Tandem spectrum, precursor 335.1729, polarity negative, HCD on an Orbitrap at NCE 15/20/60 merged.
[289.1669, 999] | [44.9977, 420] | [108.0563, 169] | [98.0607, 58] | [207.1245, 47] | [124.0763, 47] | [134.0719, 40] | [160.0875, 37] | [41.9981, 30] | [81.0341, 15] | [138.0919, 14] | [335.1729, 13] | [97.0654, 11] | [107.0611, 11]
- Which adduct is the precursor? [M+HCOO]-
- Which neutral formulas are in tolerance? C8H22N10S (-0.9 ppm), C15H22N4O2 (+1.5 ppm), C12H23FN4O3 (-2.5 ppm), C10H23ClN8 (+4.4 ppm), C14H27ClN2O2 (-4.9 ppm); 7 CHNOPSFCl formulas within 5 ppm
- MolecularFormula: C15H22N4O2
- Give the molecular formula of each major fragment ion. 289.1669 C15H21N4O2-; 207.1245 C10H15N4O-; 124.0763 C7H10NO-; 108.0563 C5H6N3-; 98.0607 C5H8NO-
- Characteristic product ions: 41.9981 = cyanate
- Annotated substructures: amide; pyrimidine
- Any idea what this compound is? 2-methyl-N-[(3S,4S)-3-[(2-methylpyrimidin-4-yl)amino]oxan-4-yl]cyclopropane-1-carboxamide
- Connectivity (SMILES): Cc1nccc(NC2COCCC2NC(=O)C2CC2C)n1
